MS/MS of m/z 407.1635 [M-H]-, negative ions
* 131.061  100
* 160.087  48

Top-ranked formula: C21H21FN6O2. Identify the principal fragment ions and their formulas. 160.087 C9H10N3-, 131.061 C8H7N2-. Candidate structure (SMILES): C(NC(=O)c1coc(CCNCCc2nc3ccccc3[nH]2)n1)c1ncccc1F. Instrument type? Orbitrap ID-X. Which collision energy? 60% (normalized).
